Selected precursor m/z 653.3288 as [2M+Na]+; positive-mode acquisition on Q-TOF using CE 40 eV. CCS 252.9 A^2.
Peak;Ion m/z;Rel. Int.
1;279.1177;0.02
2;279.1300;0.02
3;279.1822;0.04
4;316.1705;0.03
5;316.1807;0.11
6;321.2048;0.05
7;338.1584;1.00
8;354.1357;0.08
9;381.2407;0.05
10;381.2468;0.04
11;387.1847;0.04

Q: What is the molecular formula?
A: C16H21N5O2
Q: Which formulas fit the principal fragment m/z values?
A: 338.1584 C16H21N5NaO2+
